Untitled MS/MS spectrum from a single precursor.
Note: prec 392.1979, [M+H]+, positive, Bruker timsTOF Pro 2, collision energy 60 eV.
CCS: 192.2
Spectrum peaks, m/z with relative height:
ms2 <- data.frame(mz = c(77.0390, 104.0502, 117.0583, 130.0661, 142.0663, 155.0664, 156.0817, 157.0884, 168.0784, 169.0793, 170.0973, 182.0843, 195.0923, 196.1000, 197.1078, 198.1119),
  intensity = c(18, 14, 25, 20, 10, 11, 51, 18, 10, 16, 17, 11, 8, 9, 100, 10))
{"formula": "C23H25N3O3", "smiles": "COc1cccc(C(=O)N(C)C)c1OCc1nn(-c2ccccc2)c2c1CCC2"}
